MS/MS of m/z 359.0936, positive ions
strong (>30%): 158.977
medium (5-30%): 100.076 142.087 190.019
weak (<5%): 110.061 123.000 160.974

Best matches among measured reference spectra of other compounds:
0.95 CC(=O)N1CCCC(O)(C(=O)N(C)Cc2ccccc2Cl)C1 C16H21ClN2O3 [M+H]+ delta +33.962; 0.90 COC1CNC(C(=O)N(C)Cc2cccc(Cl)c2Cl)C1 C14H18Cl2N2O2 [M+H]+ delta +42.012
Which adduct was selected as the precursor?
[M+H]+
Write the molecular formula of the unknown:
C16H20Cl2N2O3
What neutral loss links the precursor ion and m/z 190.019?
C8H11NO3
Please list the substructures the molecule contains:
amide, alcohol, benzene ring, piperidine, aryl chloride
Common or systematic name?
1-acetyl-N-[(2,6-dichlorophenyl)methyl]-3-hydroxy-N-methylpiperidine-3-carboxamide
Output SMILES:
CC(=O)N1CCCC(O)(C(=O)N(C)Cc2c(Cl)cccc2Cl)C1
Instrument:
Bruker timsTOF Pro 2
Energy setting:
40 eV
Collision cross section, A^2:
173.8
